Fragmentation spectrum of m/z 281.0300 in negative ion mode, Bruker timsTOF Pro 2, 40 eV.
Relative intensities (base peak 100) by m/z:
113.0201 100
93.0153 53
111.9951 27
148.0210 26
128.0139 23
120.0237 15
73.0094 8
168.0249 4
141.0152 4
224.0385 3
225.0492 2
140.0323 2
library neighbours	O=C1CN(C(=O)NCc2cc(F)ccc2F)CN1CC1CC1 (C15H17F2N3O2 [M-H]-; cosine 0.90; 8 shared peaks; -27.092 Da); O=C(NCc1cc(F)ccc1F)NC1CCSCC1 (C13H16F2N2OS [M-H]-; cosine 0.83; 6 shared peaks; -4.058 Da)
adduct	[M-H]-
formula	C13H9ClF2N2O
fragments	148.0210 C8H3FNO-; 128.0139 C8H2NO-; 113.0201 C6H3F2-; 111.9951 C5H3ClN-
groups	amide, benzene ring, pyridine, aryl fluoride, aryl chloride
smiles	O=C(NCc1ccc(F)cc1F)c1ccncc1Cl
